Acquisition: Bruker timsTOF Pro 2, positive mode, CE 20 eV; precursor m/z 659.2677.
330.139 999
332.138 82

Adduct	[2M+H]+
Formula	C16H19N5OS
Precursor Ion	C32H39N10O2S2+
Fragments	330.139 C16H20N5OS+
